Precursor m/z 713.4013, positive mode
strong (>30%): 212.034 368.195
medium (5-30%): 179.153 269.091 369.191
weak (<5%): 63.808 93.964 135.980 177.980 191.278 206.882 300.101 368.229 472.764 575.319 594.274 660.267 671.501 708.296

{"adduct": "[2M+Na]+", "formula": "C19H27N3O3", "precursor_ion": "C38H54N6NaO6+", "fragments": "368.195 C19H27N3NaO3+; 269.091 C15H13N2O3+; 212.034 C12H6NO3+; 179.153 C11H19N2+", "name": "2-[2-(furan-2-yl)-5-methyl-1,3-oxazol-4-yl]-N-[1-(4-methylpiperidin-1-yl)propan-2-yl]acetamide", "smiles": "Cc1oc(-c2ccco2)nc1CC(=O)NC(C)CN1CCC(C)CC1", "instrument": "Bruker timsTOF Pro 2", "collision_energy": "60 eV", "ccs": "268.9"}
